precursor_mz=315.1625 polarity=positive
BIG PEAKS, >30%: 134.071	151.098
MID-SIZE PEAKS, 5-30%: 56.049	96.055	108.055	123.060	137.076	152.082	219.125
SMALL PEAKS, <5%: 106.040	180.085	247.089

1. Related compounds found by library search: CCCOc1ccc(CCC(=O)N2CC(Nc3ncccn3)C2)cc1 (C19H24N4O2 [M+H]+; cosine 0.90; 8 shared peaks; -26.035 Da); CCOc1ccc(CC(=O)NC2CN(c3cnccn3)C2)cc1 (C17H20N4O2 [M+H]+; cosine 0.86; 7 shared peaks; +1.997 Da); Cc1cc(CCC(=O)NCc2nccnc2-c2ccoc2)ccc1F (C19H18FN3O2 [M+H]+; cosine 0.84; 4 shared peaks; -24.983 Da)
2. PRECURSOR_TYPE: [M+H]+
3. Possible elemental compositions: C14H20F2N4O2 (-0.7 ppm), C15H24FN2O2P (-2.3 ppm), C17H19FN4O (+3.0 ppm), C17H22N4S (-4.1 ppm); 16 CHNOPSFCl formulas within 5 ppm
4. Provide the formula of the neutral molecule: C17H19FN4O
5. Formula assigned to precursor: C17H20FN4O+
6. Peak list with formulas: 151.098 C7H11N4+, 134.071 C7H8N3+, 108.055 C5H6N3+, 96.055 C4H6N3+, 56.049 C3H6N+
7. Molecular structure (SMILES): Cc1ccc(CCC(=O)N2CC(Nc3ncccn3)C2)cc1F
8. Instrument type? Orbitrap ID-X
9. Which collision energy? 45% (normalized)
